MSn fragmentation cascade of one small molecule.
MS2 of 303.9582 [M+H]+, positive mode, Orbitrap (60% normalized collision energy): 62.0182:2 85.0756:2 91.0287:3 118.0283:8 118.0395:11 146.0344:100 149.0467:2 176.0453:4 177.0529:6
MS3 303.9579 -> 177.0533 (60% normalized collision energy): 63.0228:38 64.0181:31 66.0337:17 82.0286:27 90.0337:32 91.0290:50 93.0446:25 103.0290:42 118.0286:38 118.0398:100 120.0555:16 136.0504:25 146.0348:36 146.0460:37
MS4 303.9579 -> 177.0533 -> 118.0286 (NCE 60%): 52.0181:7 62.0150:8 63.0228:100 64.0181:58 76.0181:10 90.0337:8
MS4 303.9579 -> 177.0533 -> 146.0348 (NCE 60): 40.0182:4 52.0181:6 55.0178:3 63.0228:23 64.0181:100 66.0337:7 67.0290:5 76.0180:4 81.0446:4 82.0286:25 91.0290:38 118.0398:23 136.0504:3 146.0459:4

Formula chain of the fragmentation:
C8H7IN3O2+ -(I)-> C8H7N3O2+ -(CH3O)-> C7H4N3O+
formula	C8H6IN3O2
smiles	COC(=O)c1cnc2n[nH]c(I)c2c1
name	METHYL 3-IODO-1H-PYRAZOLO[3,4-B]PYRIDINE-5-CARBOXYLATE
